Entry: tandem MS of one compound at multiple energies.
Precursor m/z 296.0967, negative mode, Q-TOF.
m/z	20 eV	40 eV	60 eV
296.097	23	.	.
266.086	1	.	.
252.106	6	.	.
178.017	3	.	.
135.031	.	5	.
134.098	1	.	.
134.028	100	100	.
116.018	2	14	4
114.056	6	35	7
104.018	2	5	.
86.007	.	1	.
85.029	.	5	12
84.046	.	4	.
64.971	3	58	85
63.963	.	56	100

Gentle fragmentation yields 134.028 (C4H8NO2S-) as the main ion, while stronger fragmentation makes 63.963 (O2S-) the main ion.
adduct	[M-H]-
fragments	134.028 C4H8NO2S-, 116.018 C4H6NOS-, 114.056 C5H8NO2-, 85.029 C4H5O2-, 64.971 HO2S-, 63.963 O2S-
formula	C14H19NO4S
smiles	CC(CS(=O)(=O)N1CC(C)(C(=O)O)C1)c1ccccc1
